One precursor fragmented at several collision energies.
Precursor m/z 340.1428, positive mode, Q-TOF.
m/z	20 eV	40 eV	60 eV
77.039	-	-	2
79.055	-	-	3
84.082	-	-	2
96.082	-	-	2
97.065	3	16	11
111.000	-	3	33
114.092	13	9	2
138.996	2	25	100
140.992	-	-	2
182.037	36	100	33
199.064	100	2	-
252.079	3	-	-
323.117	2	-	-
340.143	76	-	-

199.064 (C9H12ClN2O+) is most intense at low collision energy but is overtaken by 138.996 (C7H4ClO+) at high collision energy.
1. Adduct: [M+H]+
2. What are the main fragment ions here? 199.064 C9H12ClN2O+, 182.037 C9H9ClNO+, 138.996 C7H4ClO+, 114.092 C6H12NO+, 111.000 C6H4Cl+, 97.065 C6H9O+
3. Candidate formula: C16H22ClN3O3
4. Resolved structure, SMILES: C(CNC(=O)C(N)C1CCOCC1)NC(=O)c1ccc(Cl)cc1
5. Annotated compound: 2-amino-N-{2-[(4-chlorophenyl)formamido]ethyl}-2-(oxan-4-yl)acetamide
